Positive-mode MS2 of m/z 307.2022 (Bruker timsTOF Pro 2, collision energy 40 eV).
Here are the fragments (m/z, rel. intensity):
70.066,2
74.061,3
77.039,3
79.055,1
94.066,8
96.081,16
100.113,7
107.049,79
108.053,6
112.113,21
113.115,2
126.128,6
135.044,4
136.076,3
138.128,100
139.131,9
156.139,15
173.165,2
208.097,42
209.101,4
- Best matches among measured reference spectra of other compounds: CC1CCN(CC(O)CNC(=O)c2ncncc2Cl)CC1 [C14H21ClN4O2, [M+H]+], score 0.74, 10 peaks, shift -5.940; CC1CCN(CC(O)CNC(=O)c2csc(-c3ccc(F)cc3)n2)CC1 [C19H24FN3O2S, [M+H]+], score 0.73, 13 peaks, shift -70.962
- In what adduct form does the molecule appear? [M+H]+
- Candidate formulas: C17H26N2O3 (+1.9 ppm), C15H31O4P (-3.5 ppm), C11H27N6O2P (+5.3 ppm); 15 CHNOPSFCl formulas within 10 ppm
- What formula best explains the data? C17H26N2O3
- Resolved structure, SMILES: CC1CCN(CC(O)CNC(=O)Cc2cccc(O)c2)CC1
